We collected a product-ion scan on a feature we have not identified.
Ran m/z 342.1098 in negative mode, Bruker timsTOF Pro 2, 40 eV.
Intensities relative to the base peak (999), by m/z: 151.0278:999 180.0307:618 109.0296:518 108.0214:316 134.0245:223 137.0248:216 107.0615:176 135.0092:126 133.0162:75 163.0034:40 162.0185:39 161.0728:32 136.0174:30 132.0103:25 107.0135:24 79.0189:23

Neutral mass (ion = [M-H]-): 342.1098 + 1.0073 = 343.1171 Da.
My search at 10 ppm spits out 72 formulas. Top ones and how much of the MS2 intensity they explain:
C17H17N3O5 +0.7 ppm, 100%
C10H17N9O3S -1.3 ppm, 100%
C14H18FN3O6 -2.6 ppm, 100%
C11H18N7O4P +3.8 ppm, 100%
C15H22NO6P -4.1 ppm, 100%
Result: C17H17N3O5 (+0.7 ppm, RDBE 11). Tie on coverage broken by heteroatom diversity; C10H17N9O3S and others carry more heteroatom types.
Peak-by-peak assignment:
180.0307 C8H6NO4-, loss of C9H10N2O
151.0278 C7H5NO3-, loss of C10H11N2O2
137.0248 C7H5O3-, loss of C10H11N3O2
134.0245 C7H4NO2-, loss of C10H12N2O3
109.0296 C6H5O2-, loss of C11H11N3O3
Pieces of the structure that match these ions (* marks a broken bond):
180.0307 *NC(=O)c1cc2c(cc1O)OCO2
137.0248 *c1cc2c(cc1O)OCO2
What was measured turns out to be O1COc2cc(O)c(C(=O)NCCC(=O)Nc3cccc(C)n3)cc21, i.e. C17H17N3O5.
